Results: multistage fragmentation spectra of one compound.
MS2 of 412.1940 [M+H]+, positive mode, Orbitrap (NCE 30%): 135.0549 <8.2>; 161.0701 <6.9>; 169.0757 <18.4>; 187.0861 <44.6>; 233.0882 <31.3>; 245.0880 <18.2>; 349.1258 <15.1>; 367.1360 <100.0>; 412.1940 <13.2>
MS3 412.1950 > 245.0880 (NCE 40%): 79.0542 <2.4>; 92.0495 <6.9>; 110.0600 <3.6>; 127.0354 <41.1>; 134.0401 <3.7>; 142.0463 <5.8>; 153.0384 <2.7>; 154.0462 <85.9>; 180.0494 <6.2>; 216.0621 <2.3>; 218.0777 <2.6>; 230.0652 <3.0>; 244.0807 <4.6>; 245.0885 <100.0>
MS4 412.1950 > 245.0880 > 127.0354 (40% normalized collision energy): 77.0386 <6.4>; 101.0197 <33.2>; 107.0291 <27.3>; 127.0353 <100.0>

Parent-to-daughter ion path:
C22H24F2N5O+ -(C8H13N3O)-> C14H11F2N2+
1. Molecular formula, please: C22H23F2N5O
2. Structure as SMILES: CN(C)C(=O)c1cccnc1N1CCC(c2ncc(-c3ccc(F)c(F)c3)[nH]2)CC1
